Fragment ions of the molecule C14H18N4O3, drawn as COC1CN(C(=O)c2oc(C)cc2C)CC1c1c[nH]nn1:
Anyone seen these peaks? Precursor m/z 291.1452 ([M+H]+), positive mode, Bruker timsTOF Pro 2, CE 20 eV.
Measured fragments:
m/z:
123.0445; 195.0885; 291.1458; 112.0762; 96.0562; 92.0501; 80.0503; 135.0560; 231.1138; 124.0762
INTENSITY:
100; 57; 19; 13; 7; 6; 6; 5; 3; 2
ann:
C7H7O2+; C8H11N4O2+; C14H19N4O3+; C6H10NO+; C4H6N3+; C6H6N+; C5H6N+; C7H7N2O+; -; C7H10NO+
